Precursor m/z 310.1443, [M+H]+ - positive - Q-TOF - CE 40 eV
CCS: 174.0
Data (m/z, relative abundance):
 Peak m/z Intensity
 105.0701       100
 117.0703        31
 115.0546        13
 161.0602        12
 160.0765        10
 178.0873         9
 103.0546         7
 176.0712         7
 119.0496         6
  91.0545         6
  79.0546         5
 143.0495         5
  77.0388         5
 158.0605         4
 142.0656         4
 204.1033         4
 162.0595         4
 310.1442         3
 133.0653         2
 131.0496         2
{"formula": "C19H19NO3", "smiles": "CC(C(=O)N1CCc2c(cccc2C(=O)O)C1)c1ccccc1"}
